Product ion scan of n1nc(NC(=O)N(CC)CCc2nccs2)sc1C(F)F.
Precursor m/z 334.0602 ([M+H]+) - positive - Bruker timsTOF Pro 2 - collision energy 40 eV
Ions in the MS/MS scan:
100.022:100 112.022:35 157.080:6 157.982:5 177.989:44 183.059:10
CCS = 172.5
